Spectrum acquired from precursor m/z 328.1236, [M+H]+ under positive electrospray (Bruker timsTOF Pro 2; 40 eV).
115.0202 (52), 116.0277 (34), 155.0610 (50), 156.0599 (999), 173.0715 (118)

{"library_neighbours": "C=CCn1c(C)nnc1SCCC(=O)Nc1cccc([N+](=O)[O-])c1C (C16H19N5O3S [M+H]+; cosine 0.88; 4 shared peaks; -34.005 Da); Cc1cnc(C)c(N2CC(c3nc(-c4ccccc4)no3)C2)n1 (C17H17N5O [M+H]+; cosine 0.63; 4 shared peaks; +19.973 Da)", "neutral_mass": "327.1154", "candidate_formulas": "C11H20F2N3O4P (+1.1 ppm), C16H17N5OS (+2.9 ppm), C13H13N9O2 (-8.9 ppm); 50 CHNOPSFCl formulas within 10 ppm", "formula": "C16H17N5OS", "fragments": "173.0715 C10H9N2O+; 156.0599 C6H10N3S+; 155.0610 C10H7N2+; 116.0277 C3H6N3S+", "smiles": "C=CCn1c(C)nnc1SCCC(=O)Nc1ccccc1C#N", "name": "N-(2-cyanophenyl)-3-{[5-methyl-4-(prop-2-en-1-yl)-4H-1,2,4-triazol-3-yl]sulfanyl}propanamide"}
